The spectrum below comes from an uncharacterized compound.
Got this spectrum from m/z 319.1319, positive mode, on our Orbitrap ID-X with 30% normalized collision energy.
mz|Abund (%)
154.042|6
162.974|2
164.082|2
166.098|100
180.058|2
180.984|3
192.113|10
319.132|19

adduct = [M+H]+
formula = C16H19ClN4O
smiles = O=c1cc(CC)[nH]c(N2CCN(c3ccccc3Cl)CC2)n1
